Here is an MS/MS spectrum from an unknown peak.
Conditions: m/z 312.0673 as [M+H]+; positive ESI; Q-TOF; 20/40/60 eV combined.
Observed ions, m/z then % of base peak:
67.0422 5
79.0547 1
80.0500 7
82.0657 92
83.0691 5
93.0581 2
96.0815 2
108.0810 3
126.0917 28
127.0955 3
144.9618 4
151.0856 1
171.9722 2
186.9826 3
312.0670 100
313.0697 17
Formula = C14H15Cl2N3O
Smiles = Clc1ccc(-c2noc(CCC3CCNC3)n2)cc1Cl
